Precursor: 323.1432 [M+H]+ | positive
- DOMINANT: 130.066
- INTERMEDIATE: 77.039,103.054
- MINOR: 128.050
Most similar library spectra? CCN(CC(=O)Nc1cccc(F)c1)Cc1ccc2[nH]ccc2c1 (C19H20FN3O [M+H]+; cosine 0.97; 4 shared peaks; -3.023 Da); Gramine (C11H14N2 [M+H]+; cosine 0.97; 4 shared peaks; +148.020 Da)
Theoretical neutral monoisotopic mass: 322.1351
Formula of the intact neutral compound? C16H22N2O3S
Q: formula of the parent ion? C16H23N2O3S+
Do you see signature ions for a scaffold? 77.039 = phenyl
Propose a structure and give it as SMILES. CCS(=O)(=O)CC(C)NC(=O)CCn1ccc2ccccc21
Instrument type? Bruker timsTOF Pro 2
Energy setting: 60 eV
CCS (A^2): 167.7
